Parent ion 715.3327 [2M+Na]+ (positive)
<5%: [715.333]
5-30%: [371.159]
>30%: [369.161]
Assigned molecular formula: C19H26N2O2S. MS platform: Bruker timsTOF Pro 2. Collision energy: 20 eV. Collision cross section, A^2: 264.8.
